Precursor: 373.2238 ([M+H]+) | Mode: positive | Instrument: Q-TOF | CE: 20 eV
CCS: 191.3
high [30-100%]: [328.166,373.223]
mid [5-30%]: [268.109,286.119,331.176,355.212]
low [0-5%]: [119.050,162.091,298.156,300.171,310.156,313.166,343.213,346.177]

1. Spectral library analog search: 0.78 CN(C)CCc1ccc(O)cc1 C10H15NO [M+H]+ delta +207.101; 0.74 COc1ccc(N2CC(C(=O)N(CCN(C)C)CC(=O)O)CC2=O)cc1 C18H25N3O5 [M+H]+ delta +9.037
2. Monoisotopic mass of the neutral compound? 372.2161
3. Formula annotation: C20H28N4O3
4. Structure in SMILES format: CC1CCOC1c1nn(Cc2cccc(C(=O)N(C)C)c2)c(=O)n1C(C)C
